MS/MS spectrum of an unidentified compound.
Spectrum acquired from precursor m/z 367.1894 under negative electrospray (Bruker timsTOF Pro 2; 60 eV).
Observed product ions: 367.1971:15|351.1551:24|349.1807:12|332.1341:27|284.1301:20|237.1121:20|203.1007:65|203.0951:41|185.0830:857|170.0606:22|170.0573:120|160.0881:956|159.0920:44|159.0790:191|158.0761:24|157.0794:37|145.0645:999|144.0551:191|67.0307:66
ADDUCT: [M-H]-
PRECURSOR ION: C19H23N6O2-
FORMULA: C19H24N6O2
GROUPS: amide; alcohol; aniline nitrogen; benzene ring; imidazole
SMILES: CN(C)c1nc2cc(C(=O)NC3CC(Cn4ccnc4)CC3O)ccc2[nH]1
